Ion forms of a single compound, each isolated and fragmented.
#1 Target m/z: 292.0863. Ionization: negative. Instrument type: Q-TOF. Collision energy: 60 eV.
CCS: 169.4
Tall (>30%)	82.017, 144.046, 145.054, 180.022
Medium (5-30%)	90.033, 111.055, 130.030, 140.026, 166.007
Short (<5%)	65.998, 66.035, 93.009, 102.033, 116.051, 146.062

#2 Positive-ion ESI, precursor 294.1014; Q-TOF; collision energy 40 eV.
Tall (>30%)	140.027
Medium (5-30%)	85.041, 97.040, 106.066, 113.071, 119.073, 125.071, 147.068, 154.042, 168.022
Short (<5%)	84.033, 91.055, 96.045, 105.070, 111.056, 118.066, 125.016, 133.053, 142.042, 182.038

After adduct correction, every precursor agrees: 293.0936 from 292.0863 as [M-H]-, 293.0941 from 294.1014 as [M+H]+.
{"formula": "C14H16ClN3O2", "fragments": "from the [M+H]+ precursor, 154.042 C8H9ClN+, 140.027 C7H7ClN+, 125.071 C6H9N2O+, 113.071 C5H9N2O+, 97.040 C4H5N2O+", "smiles": "CCn1cc(OCC(=O)Nc2cc(Cl)ccc2C)cn1"}
